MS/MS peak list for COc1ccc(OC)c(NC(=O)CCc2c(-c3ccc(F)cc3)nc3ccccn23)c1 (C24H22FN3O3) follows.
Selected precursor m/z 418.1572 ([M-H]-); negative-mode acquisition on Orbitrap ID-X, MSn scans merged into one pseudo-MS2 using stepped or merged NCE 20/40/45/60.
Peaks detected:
strong (>30%): 122.025 137.047
medium (5-30%): 94.030 95.014 265.077 418.155
weak (<5%): 41.003
